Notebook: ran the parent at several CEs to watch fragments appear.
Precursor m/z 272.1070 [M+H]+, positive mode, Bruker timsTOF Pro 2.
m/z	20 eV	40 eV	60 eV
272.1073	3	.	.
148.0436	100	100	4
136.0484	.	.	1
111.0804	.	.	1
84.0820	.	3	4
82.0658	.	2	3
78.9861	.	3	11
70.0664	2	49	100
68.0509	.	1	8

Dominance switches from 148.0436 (C5H10NO2S+) to 70.0664 (C4H8N+) across the collision energy range.
{"formula": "C11H17N3O3S", "smiles": "CS(=O)(=O)N1CCCC1c1noc(C2CCC2)n1", "name": "5-cyclobutyl-3-(1-methanesulfonylpyrrolidin-2-yl)-1,2,4-oxadiazole"}
